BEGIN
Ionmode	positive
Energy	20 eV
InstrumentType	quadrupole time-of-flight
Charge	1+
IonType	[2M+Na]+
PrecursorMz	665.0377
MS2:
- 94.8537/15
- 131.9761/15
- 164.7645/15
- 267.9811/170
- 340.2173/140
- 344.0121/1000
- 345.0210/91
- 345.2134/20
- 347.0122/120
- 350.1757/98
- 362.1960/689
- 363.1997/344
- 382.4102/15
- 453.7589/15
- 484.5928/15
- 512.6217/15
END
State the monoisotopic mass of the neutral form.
321.0238
Predicted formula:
C12H13ClFNO4S
What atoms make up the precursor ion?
C24H26Cl2F2N2NaO8S2+
Structure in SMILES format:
O=C(O)CN(CC1CC1)S(=O)(=O)c1cccc(Cl)c1F
